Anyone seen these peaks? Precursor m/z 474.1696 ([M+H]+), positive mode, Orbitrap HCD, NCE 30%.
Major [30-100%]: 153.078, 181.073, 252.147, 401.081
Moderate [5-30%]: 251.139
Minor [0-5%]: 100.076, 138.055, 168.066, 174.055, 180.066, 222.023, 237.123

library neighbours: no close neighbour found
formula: C23H27N3O6S
neutral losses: C4H11N (diethylamine) to 401.081
smiles: CCN(CC)C(=O)c1cc(NS(=O)(=O)c2ccc3[nH]c(=O)cc(C)c3c2)c(OC)c(OC)c1
name: N,N-diethyl-3,4-dimethoxy-5-{[(4-methyl-2-oxo-1,2-dihydroquinolin-6-yl)sulfonyl]amino}benzamide
